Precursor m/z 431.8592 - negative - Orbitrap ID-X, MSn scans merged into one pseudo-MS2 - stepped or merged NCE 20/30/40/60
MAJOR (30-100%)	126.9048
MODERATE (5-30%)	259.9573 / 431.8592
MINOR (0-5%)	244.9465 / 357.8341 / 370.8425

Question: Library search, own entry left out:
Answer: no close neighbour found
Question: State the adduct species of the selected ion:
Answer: [M-H]-
Question: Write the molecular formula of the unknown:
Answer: C9H9I2NO3
Question: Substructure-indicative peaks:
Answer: 126.9048 = iodide
Question: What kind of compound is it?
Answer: Organic acids and derivatives / Carboxylic acids and derivatives
Question: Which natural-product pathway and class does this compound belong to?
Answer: Amino acids and Peptides; Small peptides; Aminoacids
Question: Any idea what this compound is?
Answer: 3,5-Diiodo-L-tyrosine
Question: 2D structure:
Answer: NC(Cc1cc(I)c(O)c(I)c1)C(=O)O
Question: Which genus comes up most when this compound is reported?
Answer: Homo
